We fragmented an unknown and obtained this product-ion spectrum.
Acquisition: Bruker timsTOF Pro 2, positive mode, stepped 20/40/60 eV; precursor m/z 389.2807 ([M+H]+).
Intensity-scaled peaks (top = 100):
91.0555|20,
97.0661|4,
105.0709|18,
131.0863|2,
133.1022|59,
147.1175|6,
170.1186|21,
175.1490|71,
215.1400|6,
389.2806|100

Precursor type [M+H]+; M(neutral) = 389.2807 - 1.0073 = 388.2734 Da.
My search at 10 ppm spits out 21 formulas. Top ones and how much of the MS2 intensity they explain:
C16H36N8OS +0.4 ppm, 99%
C23H36N2O3 +2.1 ppm, 100%
C17H37N6O2P +4.8 ppm, 99%
Given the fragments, C23H36N2O3 is the most plausible formula (+2.1 ppm; RDBE 7).
Taking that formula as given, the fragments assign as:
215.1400 C10H19N2O3+, loss of C13H18
175.1490 C13H19+, loss of C10H18N2O3
170.1186 C9H16NO2+, loss of C14H21NO
133.1022 C10H13+, loss of C13H24N2O3
105.0709 C8H9+, loss of C15H28N2O3
97.0661 C6H9O+, loss of C17H28N2O2
91.0555 C7H7+, loss of C16H30N2O3; benzyl/tropylium
Substructures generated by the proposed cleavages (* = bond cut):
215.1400 *NC(=O)CN1CCOC2(CCOCC2)C1
175.1490 *C(c1ccc(C(C)C)cc1)C(C)C
170.1186 *CN1CCOC2(CCOCC2)C1
97.0661 *CC1(*)CCOCC1
Formula C23H36N2O3 - structure CC(C)c1ccc(C(NC(=O)CN2CCOC3(CCOCC3)C2)C(C)C)cc1.
